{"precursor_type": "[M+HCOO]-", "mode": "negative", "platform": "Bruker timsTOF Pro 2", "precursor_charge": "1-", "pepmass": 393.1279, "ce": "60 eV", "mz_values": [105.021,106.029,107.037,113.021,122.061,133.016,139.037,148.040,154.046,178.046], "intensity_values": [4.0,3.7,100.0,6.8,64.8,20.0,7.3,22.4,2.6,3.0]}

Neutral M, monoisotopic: 348.1285. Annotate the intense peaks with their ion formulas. 178.046 C10H6F2N-, 148.040 C8H6NO2-, 139.037 C8H5F2-, 122.061 C7H8NO-, 107.037 C6H5NO-, 106.029 C6H4NO-. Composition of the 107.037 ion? C6H5NO-. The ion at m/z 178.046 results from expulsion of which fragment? C9H13NO5. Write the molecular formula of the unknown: C18H18F2N2O3. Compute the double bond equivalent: 10. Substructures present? amide; alcohol; methoxy; benzene ring; pyridine; pyrrolidine; aryl fluoride. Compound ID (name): 1-[2-(3,4-difluorophenyl)-4-hydroxypyrrolidin-1-yl]-2-(5-methoxypyridin-2-yl)ethan-1-one. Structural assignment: COc1ccc(CC(=O)N2CC(O)CC2c2ccc(F)c(F)c2)nc1.
